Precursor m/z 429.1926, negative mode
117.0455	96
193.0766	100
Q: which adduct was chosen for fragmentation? [M+HCOO]-. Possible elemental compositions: C17H34Cl2N2O3 (-0.7 ppm), C24H24N4O (-1.6 ppm), C17H33ClO7 (+7.6 ppm), C13H24N10O4 (-9.9 ppm); 72 CHNOPSFCl formulas within 10 ppm. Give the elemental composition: C24H24N4O. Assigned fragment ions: 193.0766 C13H9N2-; 117.0455 C7H5N2-. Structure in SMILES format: C(NC(=O)N(C)C(C)c1ccc(-n2cnc3ccccc32)cc1)c1ccccc1. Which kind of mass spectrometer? Bruker timsTOF Pro 2. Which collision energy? 60 eV. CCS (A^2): 210.7.
